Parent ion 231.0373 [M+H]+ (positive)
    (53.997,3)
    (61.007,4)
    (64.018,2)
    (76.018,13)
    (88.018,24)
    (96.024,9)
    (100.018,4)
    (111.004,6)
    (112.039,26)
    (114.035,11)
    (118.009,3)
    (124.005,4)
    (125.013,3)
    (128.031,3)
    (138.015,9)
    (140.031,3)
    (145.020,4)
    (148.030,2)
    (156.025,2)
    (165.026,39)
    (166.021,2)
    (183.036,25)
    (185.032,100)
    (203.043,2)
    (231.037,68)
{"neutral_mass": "230.0303", "formula": "C9H5F3N2O2", "neutral_losses": "CH2O2 (formic acid (or H2O + CO)) to 185.032", "smiles": "O=C(O)c1cccn2cc(C(F)(F)F)nc12", "instrument": "Orbitrap ID-X, MSn scans merged into one pseudo-MS2", "collision_energy": "stepped or merged NCE 20/40/60"}
